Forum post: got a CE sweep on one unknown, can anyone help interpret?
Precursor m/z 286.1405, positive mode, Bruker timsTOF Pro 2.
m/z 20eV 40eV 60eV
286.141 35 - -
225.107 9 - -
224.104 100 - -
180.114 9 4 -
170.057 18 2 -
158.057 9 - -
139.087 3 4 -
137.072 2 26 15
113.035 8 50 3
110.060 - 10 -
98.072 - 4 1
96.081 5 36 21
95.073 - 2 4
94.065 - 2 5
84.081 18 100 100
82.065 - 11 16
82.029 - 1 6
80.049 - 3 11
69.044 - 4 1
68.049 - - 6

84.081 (C5H10N+) becomes the base peak at high energy, while 224.104 (C10H14N3O3+) holds that role at low energy.
Which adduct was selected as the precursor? [M+H]+. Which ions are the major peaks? 224.104 C10H14N3O3+; 170.057 C6H8N3O3+; 113.035 C4H5N2O2+; 96.081 C6H10N+; 84.081 C5H10N+; 82.065 C5H8N+; 80.049 C5H6N+. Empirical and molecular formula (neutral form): C12H19N3O5. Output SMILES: Cc1nn(CC(=O)N2CCCC(OCCO)C2)c(=O)o1. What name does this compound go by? 3-{2-[3-(2-hydroxyethoxy)piperidin-1-yl]-2-oxoethyl}-5-methyl-2,3-dihydro-1,3,4-oxadiazol-2-one.
